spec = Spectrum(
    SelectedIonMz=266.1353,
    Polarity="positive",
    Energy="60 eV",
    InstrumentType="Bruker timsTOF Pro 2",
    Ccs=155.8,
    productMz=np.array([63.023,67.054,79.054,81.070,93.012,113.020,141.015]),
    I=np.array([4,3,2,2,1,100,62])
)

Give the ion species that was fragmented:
[M+H-CH3OH]+
Neutral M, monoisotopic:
297.1540
Formula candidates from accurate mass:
C16H21F2NO2 (+0.7 ppm), C11H27N3O2S2 (-0.8 ppm), C22H19N (+8.4 ppm); 20 CHNOPSFCl formulas within 10 ppm
Neutral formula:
C16H21F2NO2
Fragment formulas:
141.015 C7H3F2O+; 113.020 C6H3F2+; 67.054 C5H7+
Inferred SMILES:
COCCC1(CNC(=O)c2cc(F)ccc2F)CCCC1
